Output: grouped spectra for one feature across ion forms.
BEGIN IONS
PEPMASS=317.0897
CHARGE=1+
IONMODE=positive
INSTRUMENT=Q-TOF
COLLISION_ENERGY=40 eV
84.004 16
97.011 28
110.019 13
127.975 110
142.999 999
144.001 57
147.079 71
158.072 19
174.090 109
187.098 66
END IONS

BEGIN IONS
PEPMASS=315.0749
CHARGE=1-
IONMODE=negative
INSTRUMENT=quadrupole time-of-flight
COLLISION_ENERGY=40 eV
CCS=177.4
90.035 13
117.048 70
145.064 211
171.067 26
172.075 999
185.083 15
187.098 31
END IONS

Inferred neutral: 316.0824 from 317.0897 as [M+H]+, 316.0822 from 315.0749 as [M-H]-
Give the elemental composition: C15H16N4S2. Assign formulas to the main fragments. from the [M-H]- precursor, 187.098 C10H11N4-, 172.075 C9H8N4-, 145.064 C8H7N3-. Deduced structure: CSc1ccc(CNc2cccc(-c3n[nH]c(C)n3)c2)s1.
